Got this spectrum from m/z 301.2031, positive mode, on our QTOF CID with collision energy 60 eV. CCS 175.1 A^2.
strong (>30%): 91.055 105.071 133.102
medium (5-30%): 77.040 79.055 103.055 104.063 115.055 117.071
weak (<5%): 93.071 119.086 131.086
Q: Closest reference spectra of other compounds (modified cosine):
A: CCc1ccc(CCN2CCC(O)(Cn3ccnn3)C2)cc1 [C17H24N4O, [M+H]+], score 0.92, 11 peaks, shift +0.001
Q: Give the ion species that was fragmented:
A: [M+H]+
Q: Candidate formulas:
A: C17H24N4O (+2.7 ppm), C15H29N2O2P (-2.8 ppm), C17H32S2 (+4.3 ppm), C10H21FN10 (+7.8 ppm); 11 CHNOPSFCl formulas within 10 ppm
Q: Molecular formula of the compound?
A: C17H24N4O
Q: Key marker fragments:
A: 91.055 = benzyl/tropylium, 77.040 = phenyl
Q: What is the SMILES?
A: CCCc1cccc(CN2CCC(O)(Cn3ccnn3)C2)c1
Q: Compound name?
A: 1-[(3-propylphenyl)methyl]-3-[(1H-1,2,3-triazol-1-yl)methyl]pyrrolidin-3-ol
